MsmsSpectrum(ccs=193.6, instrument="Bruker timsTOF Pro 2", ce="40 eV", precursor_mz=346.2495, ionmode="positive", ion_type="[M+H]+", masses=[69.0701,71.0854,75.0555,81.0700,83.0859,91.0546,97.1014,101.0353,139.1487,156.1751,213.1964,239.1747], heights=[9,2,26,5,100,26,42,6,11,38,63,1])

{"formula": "C20H31N3O2", "smiles": "CC(C)CC1(CNC(=O)CNC(=O)NCc2ccccc2)CCCC1"}
